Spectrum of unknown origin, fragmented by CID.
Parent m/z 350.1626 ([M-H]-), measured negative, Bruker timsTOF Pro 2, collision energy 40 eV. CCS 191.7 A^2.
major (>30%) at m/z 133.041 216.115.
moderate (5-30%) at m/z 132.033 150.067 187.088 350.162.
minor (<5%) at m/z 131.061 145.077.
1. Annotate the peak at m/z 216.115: C12H14N3O-
2. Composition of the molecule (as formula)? C19H21N5O2
3. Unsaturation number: 12
4. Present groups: amide, benzene ring, piperidine, imidazole, pyrazole
5. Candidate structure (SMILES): O=C(c1n[nH]c2c1CCC2)N1CCC(n2c(=O)[nH]c3ccccc32)CC1
